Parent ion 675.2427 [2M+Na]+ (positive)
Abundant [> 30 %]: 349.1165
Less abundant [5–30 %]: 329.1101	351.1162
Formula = C16H20F2N2OS
Instrument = Bruker timsTOF Pro 2
Collision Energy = 40 eV
Ccs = 266.6
